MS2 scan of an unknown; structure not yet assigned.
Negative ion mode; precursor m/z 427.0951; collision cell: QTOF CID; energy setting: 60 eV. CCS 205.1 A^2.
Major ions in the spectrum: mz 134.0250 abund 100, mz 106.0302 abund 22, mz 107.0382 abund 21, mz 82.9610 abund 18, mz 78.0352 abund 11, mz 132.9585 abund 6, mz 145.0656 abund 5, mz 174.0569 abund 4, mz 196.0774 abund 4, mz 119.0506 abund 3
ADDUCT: [M-H]-
NEUTRAL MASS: 428.1018
PRECURSOR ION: C19H18F3N2O4S-
FRAGMENTS: 145.0656 C10H9O-; 134.0250 C7H4NO2-; 132.9585 CF3O2S-; 107.0382 C6H5NO-; 106.0302 C6H4NO-; 78.0352 C5H4N-
FORMULA: C19H19F3N2O4S
RDBE: 10
GROUPS: amide; phenol; aniline nitrogen; benzene ring; piperidine; trifluoromethyl
SMILES: O=C(Nc1ccc(O)cc1)C1CCN(c2ccccc2S(=O)(=O)C(F)(F)F)CC1
NAME: N-(4-hydroxyphenyl)-1-(2-trifluoromethanesulfonylphenyl)piperidine-4-carboxamide
